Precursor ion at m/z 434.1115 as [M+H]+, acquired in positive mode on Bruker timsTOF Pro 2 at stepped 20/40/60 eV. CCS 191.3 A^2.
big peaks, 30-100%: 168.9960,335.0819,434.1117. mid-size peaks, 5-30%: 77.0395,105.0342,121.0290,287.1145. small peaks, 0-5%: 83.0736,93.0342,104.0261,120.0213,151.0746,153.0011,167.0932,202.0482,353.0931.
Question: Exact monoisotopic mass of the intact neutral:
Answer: 433.1032
Question: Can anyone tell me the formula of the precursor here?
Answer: C16H19F3N5O4S+
Question: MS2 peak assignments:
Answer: 335.0819 C14H15N4O4S+; 167.0932 C7H11N4O+
Question: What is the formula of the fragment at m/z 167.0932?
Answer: C7H11N4O+
Question: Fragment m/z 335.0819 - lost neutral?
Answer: C2H4F3N
Question: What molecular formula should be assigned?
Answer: C16H18F3N5O4S
Question: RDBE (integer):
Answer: 9
Question: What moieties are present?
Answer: amide; sulfonamide; benzene ring; piperidine; trifluoromethyl
Question: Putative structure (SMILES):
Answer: FC(F)(F)CNC(=O)c1cccc(S(=O)(=O)N2CCCC(c3nc(=O)[nH][nH]3)C2)c1
Question: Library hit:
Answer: 3-{[3-(5-oxo-2,5-dihydro-1H-1,2,4-triazol-3-yl)piperidin-1-yl]sulfonyl}-N-(2,2,2-trifluoroethyl)benzamide
